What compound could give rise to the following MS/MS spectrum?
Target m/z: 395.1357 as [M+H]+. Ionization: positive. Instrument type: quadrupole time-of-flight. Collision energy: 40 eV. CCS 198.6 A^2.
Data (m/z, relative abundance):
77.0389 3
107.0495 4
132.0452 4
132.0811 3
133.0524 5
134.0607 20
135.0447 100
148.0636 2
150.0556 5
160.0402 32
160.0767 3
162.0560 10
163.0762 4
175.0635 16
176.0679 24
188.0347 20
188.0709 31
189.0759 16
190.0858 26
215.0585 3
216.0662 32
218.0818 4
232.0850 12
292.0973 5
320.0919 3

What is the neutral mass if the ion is [M+H]+? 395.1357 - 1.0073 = 394.1284 Da.
With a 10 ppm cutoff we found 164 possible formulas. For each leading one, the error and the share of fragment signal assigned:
C13H18N10O3S 0.0 ppm, 100%
C11H20FN8O5P +1.5 ppm, 100%
C20H18N4O5 +1.8 ppm, 100%
C18H23N2O6P -2.4 ppm, 99%
Fragment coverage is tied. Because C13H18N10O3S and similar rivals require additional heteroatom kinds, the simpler C20H18N4O5 is chosen (+1.8 ppm; RDBE 14).
Explained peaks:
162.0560 C9H8NO2+, loss of C11H11N3O3
160.0402 C9H6NO2+, loss of C11H13N3O3
150.0556 C8H8NO2+, loss of C12H11N3O3
135.0447 C8H7O2+, loss of C12H12N4O3
134.0607 C8H8NO+, loss of C12H11N3O4
132.0452 C8H6NO+, loss of C12H13N3O4
107.0495 C7H7O+, loss of C13H12N4O4
77.0389 C6H5+, loss of C14H14N4O5; phenyl
Cleaved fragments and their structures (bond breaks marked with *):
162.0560 *C(=O)NCc1cccc(C(*)=O)c1
160.0402 *C(=O)NCc1cccc(C(*)=O)c1
150.0556 *NCc1cccc(C(=O)O)c1
107.0495 *C(=O)c1cccc(*)c1
Correct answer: Cc1c(C(=O)NCc2cccc(C(=O)O)c2)nnn1-c1ccc2c(c1)OCCO2 with formula C20H18N4O5
Alternative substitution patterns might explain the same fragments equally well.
